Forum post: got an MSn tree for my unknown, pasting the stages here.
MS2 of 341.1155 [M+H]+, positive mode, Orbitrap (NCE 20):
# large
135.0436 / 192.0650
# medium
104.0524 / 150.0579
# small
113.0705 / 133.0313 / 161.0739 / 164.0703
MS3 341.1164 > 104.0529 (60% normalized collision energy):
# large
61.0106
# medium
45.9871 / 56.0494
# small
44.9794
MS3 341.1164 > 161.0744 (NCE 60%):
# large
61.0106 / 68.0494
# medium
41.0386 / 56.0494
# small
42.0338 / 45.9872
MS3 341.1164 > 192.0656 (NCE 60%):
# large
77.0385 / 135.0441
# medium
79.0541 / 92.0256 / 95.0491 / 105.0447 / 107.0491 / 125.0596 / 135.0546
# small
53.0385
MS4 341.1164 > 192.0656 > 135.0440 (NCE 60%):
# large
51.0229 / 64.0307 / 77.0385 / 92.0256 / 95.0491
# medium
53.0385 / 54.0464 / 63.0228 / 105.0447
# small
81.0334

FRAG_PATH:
C15H21N2O5S+ -(C11H11NO5)-> C4H10NS+
C15H21N2O5S+ -(C9H8O4)-> C6H13N2OS+
C15H21N2O5S+ -(C5H11NO2S)-> C10H10NO3+ -(C2H3NO)-> C8H7O2+
Q: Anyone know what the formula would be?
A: C15H20N2O5S
Q: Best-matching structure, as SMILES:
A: COc1ccc(C(=O)NCC(=O)NC(CCSC)C(=O)O)cc1
